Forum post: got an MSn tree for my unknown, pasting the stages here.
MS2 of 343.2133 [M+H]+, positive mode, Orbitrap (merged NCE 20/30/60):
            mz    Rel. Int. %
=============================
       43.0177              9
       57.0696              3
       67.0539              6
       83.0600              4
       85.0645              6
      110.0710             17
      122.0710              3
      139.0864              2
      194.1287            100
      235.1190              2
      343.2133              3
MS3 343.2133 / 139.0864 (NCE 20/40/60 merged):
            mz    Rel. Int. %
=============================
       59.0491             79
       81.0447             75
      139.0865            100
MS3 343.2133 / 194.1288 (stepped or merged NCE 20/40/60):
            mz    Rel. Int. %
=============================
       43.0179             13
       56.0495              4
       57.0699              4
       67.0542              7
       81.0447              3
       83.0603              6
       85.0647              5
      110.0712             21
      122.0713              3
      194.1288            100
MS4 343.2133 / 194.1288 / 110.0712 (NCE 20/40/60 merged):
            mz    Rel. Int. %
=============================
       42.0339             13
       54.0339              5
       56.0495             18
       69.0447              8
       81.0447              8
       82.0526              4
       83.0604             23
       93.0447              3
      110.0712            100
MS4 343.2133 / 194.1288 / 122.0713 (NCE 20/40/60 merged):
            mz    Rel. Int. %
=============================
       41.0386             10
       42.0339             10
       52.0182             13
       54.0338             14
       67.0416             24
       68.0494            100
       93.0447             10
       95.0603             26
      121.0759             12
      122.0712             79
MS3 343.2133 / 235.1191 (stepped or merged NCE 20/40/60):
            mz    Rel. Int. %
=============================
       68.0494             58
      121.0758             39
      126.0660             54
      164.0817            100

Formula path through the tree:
C19H27N4O2+, minus C12H16N2O gives C7H11N2O+
C19H27N4O2+, minus C9H11NO gives C10H16N3O+, minus C5H8O gives C5H8N3+
C19H27N4O2+, minus C9H11NO gives C10H16N3O+, minus C4H8O gives C6H8N3+
C19H27N4O2+, minus C8H12 gives C11H15N4O2+
{"formula": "C19H26N4O2", "smiles": "Cc1ccc(NC(=O)C(C)Nc2cnn(CC3CCCO3)c2)cc1C"}
